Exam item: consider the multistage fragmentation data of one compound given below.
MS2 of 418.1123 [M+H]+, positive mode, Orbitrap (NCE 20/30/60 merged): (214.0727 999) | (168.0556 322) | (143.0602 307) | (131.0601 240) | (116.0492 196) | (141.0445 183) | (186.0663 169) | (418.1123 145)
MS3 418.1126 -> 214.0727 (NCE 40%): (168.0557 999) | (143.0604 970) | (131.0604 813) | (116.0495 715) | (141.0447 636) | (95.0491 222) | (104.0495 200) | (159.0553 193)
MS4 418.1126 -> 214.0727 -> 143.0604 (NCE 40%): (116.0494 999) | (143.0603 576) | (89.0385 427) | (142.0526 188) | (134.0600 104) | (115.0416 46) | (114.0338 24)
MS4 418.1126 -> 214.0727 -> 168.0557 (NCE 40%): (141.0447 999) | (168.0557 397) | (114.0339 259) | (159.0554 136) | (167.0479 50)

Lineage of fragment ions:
C19H15F3N5O3+ -(C9H7F3O2)-> C10H8N5O+ -(H2N2O)-> C10H6N3+
What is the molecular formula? C19H14F3N5O3
2D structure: O=c1c2nnn(-c3ccccc3)c2ncn1CC(O)c1ccc(OC(F)(F)F)cc1
